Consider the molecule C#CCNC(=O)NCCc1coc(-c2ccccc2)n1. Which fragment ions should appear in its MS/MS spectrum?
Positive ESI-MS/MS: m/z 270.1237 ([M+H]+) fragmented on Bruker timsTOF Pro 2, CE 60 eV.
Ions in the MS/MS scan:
m/z 77.0392, intensità 70
m/z 91.0547, intensità 30
m/z 104.0501, intensità 100
m/z 105.0340, intensità 69
m/z 115.0547, intensità 70
m/z 117.0706, intensità 24
m/z 143.0734, intensità 11
m/z 144.0804, intensità 17
